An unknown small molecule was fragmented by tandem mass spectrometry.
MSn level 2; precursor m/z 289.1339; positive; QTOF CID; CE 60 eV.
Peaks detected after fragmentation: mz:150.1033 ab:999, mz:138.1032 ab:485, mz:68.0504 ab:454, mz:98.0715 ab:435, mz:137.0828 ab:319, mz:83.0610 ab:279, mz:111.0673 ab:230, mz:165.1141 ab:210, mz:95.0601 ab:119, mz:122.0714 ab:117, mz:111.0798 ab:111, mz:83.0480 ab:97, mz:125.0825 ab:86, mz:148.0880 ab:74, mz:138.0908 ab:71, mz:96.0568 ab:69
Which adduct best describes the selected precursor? [M+H]+
What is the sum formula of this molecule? C11H20N4O3S
Anyone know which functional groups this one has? methoxy; sulfonamide
Structure, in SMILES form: C(COC)S(=O)(=O)NC1CCCn2nc(CC)nc21
